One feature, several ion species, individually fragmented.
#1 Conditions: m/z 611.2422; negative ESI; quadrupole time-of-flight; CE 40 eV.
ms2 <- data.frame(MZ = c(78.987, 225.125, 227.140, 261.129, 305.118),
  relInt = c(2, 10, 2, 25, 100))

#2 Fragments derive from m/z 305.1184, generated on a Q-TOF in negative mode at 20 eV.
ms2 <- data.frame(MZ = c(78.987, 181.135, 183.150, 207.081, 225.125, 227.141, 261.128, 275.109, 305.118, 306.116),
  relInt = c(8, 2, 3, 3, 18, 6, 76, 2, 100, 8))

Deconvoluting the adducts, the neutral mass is 306.1247 from 611.2422 as [2M-H]-; 306.1257 from 305.1184 as [M-H]-.
What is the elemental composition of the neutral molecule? C12H22N2O5S. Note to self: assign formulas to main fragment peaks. from the [2M-H]- precursor, 305.118 C12H21N2O5S-; 225.125 C11H17N2O3-. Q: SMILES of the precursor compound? C(NS(C)(=O)=O)(C(=O)N1CCC(C(=O)O)C1)C(C)CC. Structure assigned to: 1-(2-methanesulfonamido-3-methylpentanoyl)pyrrolidine-3-carboxylic acid.
